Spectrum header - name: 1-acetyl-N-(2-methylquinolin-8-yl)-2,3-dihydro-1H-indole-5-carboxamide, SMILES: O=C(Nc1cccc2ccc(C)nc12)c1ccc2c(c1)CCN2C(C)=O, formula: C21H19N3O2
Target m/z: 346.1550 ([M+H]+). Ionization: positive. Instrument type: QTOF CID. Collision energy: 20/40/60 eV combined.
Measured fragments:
STRONG [>30%]: 146.0612 [C9H8NO+] 188.0714 [C11H10NO2+] | MEDIUM [5-30%]: 118.0658 [C8H8N+] 346.1560 [C21H20N3O2+] | WEAK [<5%]: 91.0550 [C7H7+] 117.0582 [C8H7N+] 328.1447 [C21H18N3O+]
CCS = 186.9
